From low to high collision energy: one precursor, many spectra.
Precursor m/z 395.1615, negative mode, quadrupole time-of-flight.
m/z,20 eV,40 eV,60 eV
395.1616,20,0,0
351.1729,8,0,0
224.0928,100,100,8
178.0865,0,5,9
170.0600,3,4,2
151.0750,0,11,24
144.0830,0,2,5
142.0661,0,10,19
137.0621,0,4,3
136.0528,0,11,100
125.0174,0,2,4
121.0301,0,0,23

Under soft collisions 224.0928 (C11H14NO4-) leads; under hard collisions 136.0528 (C8H8O2-) leads.
ADDUCT	[M-H]-
FORMULA	C22H24N2O5
SMILES	C(C(=O)N(CC(=O)O)Cc1cc(OC)cc(OC)c1)c1c[nH]c2cccc(C)c12
